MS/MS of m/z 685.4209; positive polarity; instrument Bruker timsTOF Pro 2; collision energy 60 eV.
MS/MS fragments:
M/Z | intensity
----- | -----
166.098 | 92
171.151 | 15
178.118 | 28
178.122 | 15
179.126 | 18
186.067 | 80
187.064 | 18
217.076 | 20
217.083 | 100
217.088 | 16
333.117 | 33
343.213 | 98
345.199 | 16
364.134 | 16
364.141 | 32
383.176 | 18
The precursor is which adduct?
[2M+H]+
Identify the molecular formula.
C19H26N4O2
Deduce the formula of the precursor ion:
C38H53N8O4+
Q: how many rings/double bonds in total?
9
Annotation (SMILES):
n1c(C)c(NC(=O)N2CCC(c3ccc(OC)cc3)C2)c(C)n1CC
